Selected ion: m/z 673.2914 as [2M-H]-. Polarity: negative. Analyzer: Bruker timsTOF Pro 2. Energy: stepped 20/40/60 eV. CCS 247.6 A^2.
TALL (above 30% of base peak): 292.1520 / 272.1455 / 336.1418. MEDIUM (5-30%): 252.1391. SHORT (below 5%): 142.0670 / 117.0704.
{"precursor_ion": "C36H41F4N2O6-", "formula": "C18H21F2NO3", "smiles": "C(=O)(O)C1(c2ccccc2)CCN(C(=O)C2CCC(F)(F)CC2)C1"}
